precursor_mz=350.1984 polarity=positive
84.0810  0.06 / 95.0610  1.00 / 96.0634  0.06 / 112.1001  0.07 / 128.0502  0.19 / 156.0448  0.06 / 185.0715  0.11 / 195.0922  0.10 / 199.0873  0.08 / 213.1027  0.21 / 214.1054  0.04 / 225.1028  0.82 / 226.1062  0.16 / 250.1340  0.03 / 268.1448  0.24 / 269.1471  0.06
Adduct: [M+H]+. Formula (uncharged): C20H23N5O. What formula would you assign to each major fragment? 268.1448 C16H18N3O+; 225.1028 C14H13N2O+; 95.0610 C5H7N2+. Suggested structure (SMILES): C1CCN(C(=O)c2ccc3ccccc3n2)CCN1Cc1nccn1C. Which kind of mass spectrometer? Bruker timsTOF Pro 2. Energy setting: 40 eV. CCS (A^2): 181.0.
